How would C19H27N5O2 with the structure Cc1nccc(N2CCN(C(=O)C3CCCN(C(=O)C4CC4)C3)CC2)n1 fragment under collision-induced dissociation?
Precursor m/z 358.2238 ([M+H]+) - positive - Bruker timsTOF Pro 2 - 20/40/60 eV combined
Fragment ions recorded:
weak [below 5%]: 180.103 69.034 162.103 | medium [5-30%]: 112.076 179.130 290.198 152.108 136.087 | strong [above 30% of base peak]: 358.225 84.081
